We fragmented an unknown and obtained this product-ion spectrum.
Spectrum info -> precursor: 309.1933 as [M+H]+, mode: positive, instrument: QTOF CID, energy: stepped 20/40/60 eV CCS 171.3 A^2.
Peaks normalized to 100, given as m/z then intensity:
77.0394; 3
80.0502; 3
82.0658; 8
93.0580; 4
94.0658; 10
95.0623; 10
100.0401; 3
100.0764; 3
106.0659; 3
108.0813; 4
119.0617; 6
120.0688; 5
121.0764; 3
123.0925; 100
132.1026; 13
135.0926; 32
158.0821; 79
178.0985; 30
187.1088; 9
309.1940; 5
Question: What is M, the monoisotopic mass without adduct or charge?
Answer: 308.1848
Question: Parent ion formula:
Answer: C15H25N4O3+
Question: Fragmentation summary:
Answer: 187.1088 C8H15N2O3+, 178.0985 C9H12N3O+, 158.0821 C7H12NO3+, 135.0926 C8H11N2+, 132.1026 C6H14NO2+, 123.0925 C7H11N2+, 95.0623 C5H7N2+, 94.0658 C6H8N+
Question: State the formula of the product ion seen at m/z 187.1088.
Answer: C8H15N2O3+
Question: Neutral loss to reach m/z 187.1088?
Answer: C7H10N2
Question: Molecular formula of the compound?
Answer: C15H24N4O3
Question: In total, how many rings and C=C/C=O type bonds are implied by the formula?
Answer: 6
Question: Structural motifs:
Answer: alcohol, methoxy, urea, pyrrolidine, pyrazole
Question: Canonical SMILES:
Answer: O=C(NCc1c(C2CC2)cnn1C)N1CC(OC)CC1CO
